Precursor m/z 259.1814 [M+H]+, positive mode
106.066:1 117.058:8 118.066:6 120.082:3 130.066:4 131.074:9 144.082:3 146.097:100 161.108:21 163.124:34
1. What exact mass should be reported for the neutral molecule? 258.1732
2. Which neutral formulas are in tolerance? C14H27O2P (-2.9 ppm), C16H22N2O (+3.5 ppm), C9H19FN8 (+9.5 ppm), C13H26N2OS (-9.5 ppm); 8 CHNOPSFCl formulas within 10 ppm
3. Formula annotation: C16H22N2O
4. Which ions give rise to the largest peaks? 163.124 C10H15N2+, 161.108 C10H13N2+, 146.097 C10H12N+, 131.074 C9H9N+, 117.058 C8H7N+
5. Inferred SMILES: O=C(CC1CCC1)N1CCC(c2ccccn2)CC1
6. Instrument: Bruker timsTOF Pro 2
7. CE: 40 eV
8. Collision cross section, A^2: 160.5
